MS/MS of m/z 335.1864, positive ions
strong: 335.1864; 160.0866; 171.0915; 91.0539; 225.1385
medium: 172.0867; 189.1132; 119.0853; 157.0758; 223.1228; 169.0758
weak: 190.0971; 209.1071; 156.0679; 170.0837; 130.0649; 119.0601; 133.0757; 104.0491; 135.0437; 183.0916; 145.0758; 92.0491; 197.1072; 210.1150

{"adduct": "[M+H]+", "candidate_formulas": "C10H20F2N10O (+0.5 ppm), C20H22N4O (-0.7 ppm), C17H23FN4O2 (-4.1 ppm), C8H25F2N8O2P (-4.5 ppm); 17 CHNOPSFCl formulas within 5 ppm", "formula": "C20H22N4O", "precursor_ion": "C20H23N4O+", "fragments": "189.1132 C10H13N4+, 172.0867 C10H10N3+, 160.0866 C9H10N3+, 157.0758 C10H9N2+, 156.0679 C10H8N2+, 130.0649 C9H8N+, 119.0853 C9H11+, 91.0539 C7H7+", "smiles": "CCC(C(=O)N1CCc2c(cnc3cc(C)nn23)C1)c1ccccc1", "instrument": "Orbitrap ID-X", "collision_energy": "merged NCE 20/45/60"}
